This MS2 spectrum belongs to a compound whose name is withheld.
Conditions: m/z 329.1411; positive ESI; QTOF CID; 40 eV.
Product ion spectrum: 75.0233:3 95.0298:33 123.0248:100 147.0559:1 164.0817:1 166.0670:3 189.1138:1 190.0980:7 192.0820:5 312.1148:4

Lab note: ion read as [M+H]+, so M = 329.1411 - 1.0073 = 328.1338 Da.
Taking C17H17FN4O2 from the 50 candidates at 10 ppm (+0.8 ppm error, RDBE 11).
Main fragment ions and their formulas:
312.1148 C17H15FN3O2+, loss of ammonia (H3N)
192.0820 C11H11FNO+, loss of C6H7N3O
190.0980 C10H12N3O+, loss of C7H6FNO
123.0248 C7H4FO+, loss of C10H14N4O
95.0298 C6H4F+, loss of C11H14N4O2
Proposed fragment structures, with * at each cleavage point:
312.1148 *C(=O)c1ccc(N2CCN(C(=O)c3cccc(F)c3)CC2)nc1
192.0820 *CCN(CC*)C(=O)c1cccc(F)c1
123.0248 *C(=O)c1cccc(F)c1
95.0298 *c1cccc(F)c1
This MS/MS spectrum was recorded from NC(=O)c1ccc(N2CCN(C(=O)c3cccc(F)c3)CC2)nc1, which has the formula C17H17FN4O2.
